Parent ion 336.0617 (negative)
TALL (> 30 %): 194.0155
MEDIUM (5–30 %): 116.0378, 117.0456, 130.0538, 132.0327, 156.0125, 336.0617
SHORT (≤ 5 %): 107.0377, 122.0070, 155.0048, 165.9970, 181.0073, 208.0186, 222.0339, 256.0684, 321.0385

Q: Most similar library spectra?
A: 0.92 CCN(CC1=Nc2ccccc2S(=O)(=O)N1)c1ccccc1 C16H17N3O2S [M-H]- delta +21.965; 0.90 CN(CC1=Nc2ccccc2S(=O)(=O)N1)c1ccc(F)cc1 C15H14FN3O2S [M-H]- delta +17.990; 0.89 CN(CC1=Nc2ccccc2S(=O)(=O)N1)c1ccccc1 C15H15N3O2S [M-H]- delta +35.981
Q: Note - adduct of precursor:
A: [M-H]-
Q: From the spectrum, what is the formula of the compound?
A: C15H13F2N3O2S
Q: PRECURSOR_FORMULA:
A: C15H12F2N3O2S-
Q: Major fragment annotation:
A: 321.0385 C14H9F2N3O2S-, 208.0186 C8H6N3O2S-, 165.9970 C7H4NO2S-, 156.0125 C6H6NO2S-, 130.0538 C8H6N2-, 117.0456 C7H5N2-, 116.0378 C7H4N2-
Q: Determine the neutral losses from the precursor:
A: CH3 (a methyl radical) to 321.0385
Q: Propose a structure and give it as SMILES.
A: CN(CC1=Nc2ccccc2S(=O)(=O)N1)c1ccc(F)c(F)c1
Q: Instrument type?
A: Bruker timsTOF Pro 2
Q: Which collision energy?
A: 40 eV
Q: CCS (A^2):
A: 172.5
